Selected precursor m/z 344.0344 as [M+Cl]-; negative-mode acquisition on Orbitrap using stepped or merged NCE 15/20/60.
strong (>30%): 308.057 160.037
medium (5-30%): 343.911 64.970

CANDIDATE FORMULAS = C10H8F5N5O (+0.3 ppm), C12H14F3NO3S (+1.1 ppm), C18H15NS2 (+1.3 ppm); 31 CHNOPSFCl formulas within 5 ppm
FORMULA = C12H14F3NO3S
NAME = N-(oxolan-2-ylmethyl)-3-(trifluoromethyl)benzenesulfonamide
SMILES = O=S(=O)(NCC1CCCO1)c1cccc(C(F)(F)F)c1
